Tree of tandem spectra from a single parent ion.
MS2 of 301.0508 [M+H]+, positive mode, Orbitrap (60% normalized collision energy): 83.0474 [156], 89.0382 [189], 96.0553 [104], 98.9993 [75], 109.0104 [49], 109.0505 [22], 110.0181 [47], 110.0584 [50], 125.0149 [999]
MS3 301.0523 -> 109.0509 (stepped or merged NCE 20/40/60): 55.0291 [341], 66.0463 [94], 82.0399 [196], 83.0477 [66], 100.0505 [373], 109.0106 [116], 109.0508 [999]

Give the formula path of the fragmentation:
C11H14ClN4O2S+ -(C7H9ClO2S)-> C4H5N4+
What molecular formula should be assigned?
C11H13ClN4O2S
Which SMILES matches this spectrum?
Cc1ccc(Cl)cc1S(=O)(=O)NCCc1ncn[nH]1
